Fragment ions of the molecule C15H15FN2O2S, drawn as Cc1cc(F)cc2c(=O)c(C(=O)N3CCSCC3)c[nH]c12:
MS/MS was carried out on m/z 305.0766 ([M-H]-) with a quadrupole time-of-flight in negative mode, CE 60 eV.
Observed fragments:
mass/charge | Intensity
147.0490 | 0.16
156.0449 | 0.05
161.0281 | 0.03
175.0441 | 0.42
176.0517 | 1.00
201.0469 | 0.03
202.0677 | 0.03
CCS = 168.6
